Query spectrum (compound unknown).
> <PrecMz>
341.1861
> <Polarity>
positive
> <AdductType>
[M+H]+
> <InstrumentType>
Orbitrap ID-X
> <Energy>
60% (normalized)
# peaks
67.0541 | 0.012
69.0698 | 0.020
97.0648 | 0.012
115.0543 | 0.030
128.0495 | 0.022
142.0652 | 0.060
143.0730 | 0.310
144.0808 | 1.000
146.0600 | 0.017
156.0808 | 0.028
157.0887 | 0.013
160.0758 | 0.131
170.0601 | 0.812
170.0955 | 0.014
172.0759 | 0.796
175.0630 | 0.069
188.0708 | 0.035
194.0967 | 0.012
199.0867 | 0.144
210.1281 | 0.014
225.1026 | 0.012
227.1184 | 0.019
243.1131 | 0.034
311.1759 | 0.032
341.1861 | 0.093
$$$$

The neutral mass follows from [M+H]+ as 341.1861 - 1.0073 = 340.1788 Da.
Only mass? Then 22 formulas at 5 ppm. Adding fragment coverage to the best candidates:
C20H24N2O3 +0.4 ppm, 100%
C14H25N6O2P +3.4 ppm, 70%
C13H21FN8O2 +4.9 ppm, 72%
m/z 311.1759 unexplained by C13H21FN8O2; explained by C20H24N2O3 as C19H23N2O2+.
Fragment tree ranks C20H24N2O3 first (+0.4 ppm, RDBE 10).
Key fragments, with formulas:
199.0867 C12H11N2O+, loss of C8H14O2
172.0759 C11H10NO+, loss of C9H15NO2
170.0601 C11H8NO+, loss of C9H17NO2
144.0808 C10H10N+, loss of C10H15NO3
143.0730 C10H9N+, loss of C10H16NO3
Output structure Cc1ccc2cc(C(=O)N3CC(C)OC4(CCOCC4)C3)ccc2n1, formula C20H24N2O3.
